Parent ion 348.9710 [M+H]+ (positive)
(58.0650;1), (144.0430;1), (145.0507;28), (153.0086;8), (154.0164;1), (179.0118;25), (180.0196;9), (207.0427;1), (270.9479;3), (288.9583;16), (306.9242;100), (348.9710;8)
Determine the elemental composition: C10H10ClIN4. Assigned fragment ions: 306.9242 C7H5ClIN4+, 179.0118 C7H4ClN4+, 145.0507 C7H5N4+. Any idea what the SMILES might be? CC(C)n1cc(-c2ccnc(Cl)n2)c(I)n1. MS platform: Orbitrap ID-X. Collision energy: 45% (normalized).
